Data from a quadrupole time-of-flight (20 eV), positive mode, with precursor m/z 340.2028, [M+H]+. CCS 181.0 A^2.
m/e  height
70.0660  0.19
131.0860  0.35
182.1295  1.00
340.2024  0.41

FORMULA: C20H25N3O2
FRAGMENTS: 182.1295 C9H16N3O+, 131.0860 C10H11+, 70.0660 C4H8N+
GROUPS: amide, benzene ring, pyrrolidine
SMILES: C(=O)(C1CCCc2ccccc21)N1CCCC1c1noc(C(C)C)n1
NAME: 5-(propan-2-yl)-3-[1-(1,2,3,4-tetrahydronaphthalene-1-carbonyl)pyrrolidin-2-yl]-1,2,4-oxadiazole
